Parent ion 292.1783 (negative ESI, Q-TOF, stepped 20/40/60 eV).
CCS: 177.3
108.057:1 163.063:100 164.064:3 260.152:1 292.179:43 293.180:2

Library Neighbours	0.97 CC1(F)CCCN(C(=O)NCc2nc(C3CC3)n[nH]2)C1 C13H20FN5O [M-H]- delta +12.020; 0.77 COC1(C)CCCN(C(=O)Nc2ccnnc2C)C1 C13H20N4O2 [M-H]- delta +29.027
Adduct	[M-H]-
Formula	C14H23N5O2
Groups	methoxy, urea, piperidine
Smiles	COC1(C)CCCN(C(=O)NCc2nc(C3CC3)n[nH]2)C1
Name	N-[(3-cyclopropyl-1H-1,2,4-triazol-5-yl)methyl]-3-methoxy-3-methylpiperidine-1-carboxamide
